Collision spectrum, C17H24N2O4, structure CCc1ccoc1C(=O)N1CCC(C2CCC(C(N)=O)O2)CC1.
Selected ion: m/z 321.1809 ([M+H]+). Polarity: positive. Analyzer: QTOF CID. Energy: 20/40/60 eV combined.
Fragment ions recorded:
[123.0449,100]
[321.1813,52]
[197.1290,18]
[225.1237,15]
[95.0500,8]
[276.1596,7]
[67.0547,5]
[180.1024,5]
[181.1343,5]
[77.0390,4]
[154.1234,4]
[152.0711,4]
[164.1074,4]
[119.0865,3]
CCS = 168.9
